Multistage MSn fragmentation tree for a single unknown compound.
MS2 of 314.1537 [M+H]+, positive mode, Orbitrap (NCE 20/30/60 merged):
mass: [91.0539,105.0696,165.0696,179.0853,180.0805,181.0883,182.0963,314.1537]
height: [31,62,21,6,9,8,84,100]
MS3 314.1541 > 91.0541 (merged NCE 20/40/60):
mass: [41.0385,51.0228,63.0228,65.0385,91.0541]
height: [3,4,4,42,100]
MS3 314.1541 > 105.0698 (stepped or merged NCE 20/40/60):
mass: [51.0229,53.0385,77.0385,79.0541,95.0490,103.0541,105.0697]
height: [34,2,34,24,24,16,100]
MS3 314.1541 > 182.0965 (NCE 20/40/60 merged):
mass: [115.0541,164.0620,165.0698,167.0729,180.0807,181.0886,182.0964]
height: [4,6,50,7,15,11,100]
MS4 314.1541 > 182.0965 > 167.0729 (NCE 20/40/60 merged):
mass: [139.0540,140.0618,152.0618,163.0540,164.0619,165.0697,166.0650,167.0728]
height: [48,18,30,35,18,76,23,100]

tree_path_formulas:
C22H20NO+ -(C15H13NO)-> C7H7+
C22H20NO+ -(C14H11NO)-> C8H9+
C22H20NO+ -(C9H8O)-> C13H12N+ -(CH3)-> C12H9N+
Formula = C22H19NO
Smiles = O=C(CCc1ccccc1)Nc1ccc2c(c1)Cc1ccccc1-2
